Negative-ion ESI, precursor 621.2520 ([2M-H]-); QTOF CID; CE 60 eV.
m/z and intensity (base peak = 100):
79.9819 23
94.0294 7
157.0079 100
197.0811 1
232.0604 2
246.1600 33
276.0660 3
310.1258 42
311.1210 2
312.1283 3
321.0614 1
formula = C14H21N3O3S
smiles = CC1(C)C(CNC(=O)c2ccnc(S(N)(=O)=O)c2)C1(C)C
